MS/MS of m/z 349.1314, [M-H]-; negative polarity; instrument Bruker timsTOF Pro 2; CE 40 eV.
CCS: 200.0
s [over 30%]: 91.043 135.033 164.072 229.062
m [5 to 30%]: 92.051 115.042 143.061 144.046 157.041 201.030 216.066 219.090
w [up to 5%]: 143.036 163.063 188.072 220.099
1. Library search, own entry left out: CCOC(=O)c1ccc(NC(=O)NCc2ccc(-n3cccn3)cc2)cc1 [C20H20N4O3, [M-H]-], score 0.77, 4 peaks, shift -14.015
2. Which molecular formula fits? C19H18N4O3
3. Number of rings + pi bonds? 13
4. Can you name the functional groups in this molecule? ester, amide, benzene ring
5. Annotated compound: ethyl 4-(1-benzyl-1H-1,2,3-triazole-4-amido)benzoate
6. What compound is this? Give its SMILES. CCOC(=O)c1ccc(NC(=O)c2cn(Cc3ccccc3)nn2)cc1
